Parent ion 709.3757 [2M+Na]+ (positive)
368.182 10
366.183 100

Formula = C16H29N3O3S
Instrument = Bruker timsTOF Pro 2
Collision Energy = 60 eV
Ccs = 261.4
